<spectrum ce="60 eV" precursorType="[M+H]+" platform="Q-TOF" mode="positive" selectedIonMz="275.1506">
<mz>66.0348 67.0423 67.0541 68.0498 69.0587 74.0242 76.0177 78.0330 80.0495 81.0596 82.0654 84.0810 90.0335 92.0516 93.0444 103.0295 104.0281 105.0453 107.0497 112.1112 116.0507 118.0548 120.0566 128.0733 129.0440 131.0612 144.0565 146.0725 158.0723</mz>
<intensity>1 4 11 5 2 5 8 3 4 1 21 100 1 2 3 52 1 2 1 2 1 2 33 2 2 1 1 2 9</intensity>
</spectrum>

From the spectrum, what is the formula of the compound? C14H18N4O2
Which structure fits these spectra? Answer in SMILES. CCOC(=O)N1CCC(Nc2ncccc2C#N)CC1
